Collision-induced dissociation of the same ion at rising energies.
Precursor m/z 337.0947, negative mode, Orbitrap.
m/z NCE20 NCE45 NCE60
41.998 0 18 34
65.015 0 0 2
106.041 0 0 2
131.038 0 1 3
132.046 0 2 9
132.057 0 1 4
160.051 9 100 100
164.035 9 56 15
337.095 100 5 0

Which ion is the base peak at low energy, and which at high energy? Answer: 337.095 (C17H13N4O4-) and 160.051 (C8H6N3O-), respectively.
Adduct: [M-H]-
Fragments: 164.035 C8H6NO3-, 160.051 C8H6N3O-, 41.998 CNO-
Formula: C17H14N4O4
Smiles: O=C(c1ccc2c(c1)OCO2)N1CCc2nc3cc[nH]n3c(=O)c2C1
